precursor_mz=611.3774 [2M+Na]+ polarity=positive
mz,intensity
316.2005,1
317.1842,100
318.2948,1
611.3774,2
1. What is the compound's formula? C16H26N2O3
2. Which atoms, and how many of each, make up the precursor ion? C32H52N4NaO6+
3. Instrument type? Bruker timsTOF Pro 2
4. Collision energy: 20 eV
5. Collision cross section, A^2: 246.5
